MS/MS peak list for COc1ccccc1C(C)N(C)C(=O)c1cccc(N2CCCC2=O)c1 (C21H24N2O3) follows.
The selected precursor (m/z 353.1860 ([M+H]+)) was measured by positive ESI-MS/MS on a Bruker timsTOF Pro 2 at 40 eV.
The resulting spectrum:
dominant, 30-100%: 105.0703 [C8H9+]	135.0810 [C9H11O+]	188.0711 [C11H10NO2+]
intermediate, 5-30%: 79.0545 [C6H7+]	103.0543 [C8H7+]	160.0760 [C10H10NO+]
minor, 0-5%: 120.0574 [C8H8O+]	162.0919 [C10H12NO+]
CCS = 186.0
